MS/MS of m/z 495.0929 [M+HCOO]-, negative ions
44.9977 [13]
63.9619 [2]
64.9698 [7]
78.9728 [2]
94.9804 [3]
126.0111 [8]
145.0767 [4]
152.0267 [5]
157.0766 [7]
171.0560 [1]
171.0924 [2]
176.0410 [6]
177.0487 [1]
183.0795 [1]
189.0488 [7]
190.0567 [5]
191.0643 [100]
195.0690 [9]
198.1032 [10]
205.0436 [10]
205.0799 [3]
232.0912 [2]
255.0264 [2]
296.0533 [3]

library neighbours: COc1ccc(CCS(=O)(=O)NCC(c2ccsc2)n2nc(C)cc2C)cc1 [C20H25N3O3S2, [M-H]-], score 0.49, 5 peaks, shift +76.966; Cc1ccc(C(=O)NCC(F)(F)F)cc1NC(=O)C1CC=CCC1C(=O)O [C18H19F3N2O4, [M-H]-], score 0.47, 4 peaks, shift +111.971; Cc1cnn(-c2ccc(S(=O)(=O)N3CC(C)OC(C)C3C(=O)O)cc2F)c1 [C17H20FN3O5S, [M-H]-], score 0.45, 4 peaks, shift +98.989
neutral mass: 450.0951
formula: C20H23ClN4O2S2
precursor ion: C21H24ClN4O4S2-
fragments: 195.0690 C10H12ClN2-; 191.0643 C10H11N2S-; 126.0111 C6H5ClN-
class: Piperazines
name: 1-(3-CHLOROPHENYL)-4-{[2,5-DIMETHYL-4-(3-METHYL-1H-PYRAZOL-5-YL)THIOPHEN-3-YL]SULFONYL}PIPERAZINE
smiles: Cc1cc(-c2c(C)sc(C)c2S(=O)(=O)N2CCN(c3cccc(Cl)c3)CC2)n[nH]1
instrument: Orbitrap ID-X
collision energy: NCE 60
